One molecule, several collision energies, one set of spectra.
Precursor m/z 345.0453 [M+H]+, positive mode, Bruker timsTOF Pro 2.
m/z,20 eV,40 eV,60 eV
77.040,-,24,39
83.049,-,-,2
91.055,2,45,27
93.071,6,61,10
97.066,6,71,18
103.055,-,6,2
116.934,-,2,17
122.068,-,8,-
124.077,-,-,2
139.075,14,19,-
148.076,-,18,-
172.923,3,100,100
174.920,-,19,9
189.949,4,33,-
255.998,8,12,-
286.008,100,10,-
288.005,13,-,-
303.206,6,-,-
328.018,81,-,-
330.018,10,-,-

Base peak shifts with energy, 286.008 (C11H13BrNO3+) first, then 172.923 (C5H2BrO2+) at the top of the ramp.
Which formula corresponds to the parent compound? C13H17BrN2O4. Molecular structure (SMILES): C(=O)(NC(CC(N)=O)C1CCOCC1)c1ccc(Br)o1.
